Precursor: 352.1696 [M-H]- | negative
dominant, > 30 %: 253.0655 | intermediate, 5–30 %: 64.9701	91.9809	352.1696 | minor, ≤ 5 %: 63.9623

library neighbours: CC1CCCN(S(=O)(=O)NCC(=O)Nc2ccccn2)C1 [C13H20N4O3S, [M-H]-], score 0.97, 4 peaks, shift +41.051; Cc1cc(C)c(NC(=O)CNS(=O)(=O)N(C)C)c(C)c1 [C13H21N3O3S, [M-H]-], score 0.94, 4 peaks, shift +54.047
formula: C17H27N3O3S
fragments: 253.0655 C11H13N2O3S-, 91.9809 CH2NO2S-, 64.9701 HO2S-
groups: amide, sulfonamide, benzene ring, piperidine
smiles: Cc1cc(C)c(NC(=O)CNS(=O)(=O)N2CCC(C)CC2)c(C)c1
instrument: Bruker timsTOF Pro 2
collision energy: stepped 20/40/60 eV
ccs: 191.5
